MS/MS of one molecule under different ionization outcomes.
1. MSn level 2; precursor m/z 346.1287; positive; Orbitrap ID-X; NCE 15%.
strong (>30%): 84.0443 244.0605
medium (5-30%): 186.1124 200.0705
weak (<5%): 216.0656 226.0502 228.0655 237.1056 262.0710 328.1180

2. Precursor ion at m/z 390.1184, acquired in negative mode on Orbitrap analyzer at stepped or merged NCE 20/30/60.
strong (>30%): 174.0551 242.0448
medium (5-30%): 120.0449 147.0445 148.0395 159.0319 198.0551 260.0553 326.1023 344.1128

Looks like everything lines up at 345.1214 from 346.1287 as [M+H]+; 345.1202 from 390.1184 as [M+HCOO]- neutral.
Identify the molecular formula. C18H19NO6. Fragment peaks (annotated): from the [M+H]+ precursor, 244.0605 C13H10NO4+; 228.0655 C13H10NO3+; 200.0705 C12H10NO2+; 186.1124 C9H16NO3+; 84.0443 C4H6NO+. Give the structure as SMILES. CC1=C(C(=O)OCC2CCCO2)C2(O)C(=O)c3ccccc3C2(O)N1.
